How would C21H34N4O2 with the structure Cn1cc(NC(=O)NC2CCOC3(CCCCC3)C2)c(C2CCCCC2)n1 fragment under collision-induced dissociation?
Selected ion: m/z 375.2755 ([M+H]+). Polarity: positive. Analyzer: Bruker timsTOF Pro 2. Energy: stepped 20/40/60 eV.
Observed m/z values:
small peaks, up to 5%: m/z 74.0601 [C3H8NO+], 93.0702 [C7H9+], 135.1169 [C10H15+], 153.1280 [C10H17O+], 163.1234 [C10H15N2+], 279.1823 [C14H23N4O2+]
mid-size peaks, 5 to 30%: m/z 83.0857 [C6H11+], 124.0508 [C5H6N3O+], 141.0775 [C5H9N4O+], 223.1557 [C11H19N4O+]
big peaks, over 30%: m/z 206.1293 [C11H16N3O+], 375.2763 [C21H35N4O2+]
CCS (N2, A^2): 209.1
